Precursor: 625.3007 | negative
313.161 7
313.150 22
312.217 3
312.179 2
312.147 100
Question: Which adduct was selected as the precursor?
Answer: [2M-H]-
Question: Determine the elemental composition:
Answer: C16H19N5O2
Question: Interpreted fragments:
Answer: 312.147 C16H18N5O2-
Question: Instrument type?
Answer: Bruker timsTOF Pro 2
Question: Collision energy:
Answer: 20 eV
Question: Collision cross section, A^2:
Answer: 247.7
